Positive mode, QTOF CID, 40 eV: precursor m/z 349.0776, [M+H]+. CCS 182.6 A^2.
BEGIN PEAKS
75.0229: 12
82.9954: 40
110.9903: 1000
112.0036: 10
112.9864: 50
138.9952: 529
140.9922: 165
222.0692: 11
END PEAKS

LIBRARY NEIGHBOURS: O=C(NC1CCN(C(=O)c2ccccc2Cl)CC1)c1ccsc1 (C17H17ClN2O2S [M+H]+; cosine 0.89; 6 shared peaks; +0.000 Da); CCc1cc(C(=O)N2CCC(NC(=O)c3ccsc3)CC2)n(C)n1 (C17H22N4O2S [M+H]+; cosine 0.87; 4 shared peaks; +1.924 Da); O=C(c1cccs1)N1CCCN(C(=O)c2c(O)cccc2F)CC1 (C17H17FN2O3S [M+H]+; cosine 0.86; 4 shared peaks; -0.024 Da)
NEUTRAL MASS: 348.0699
FORMULA: C17H17ClN2O2S
SMILES: O=C(NC1CCN(C(=O)c2cccc(Cl)c2)CC1)c1ccsc1
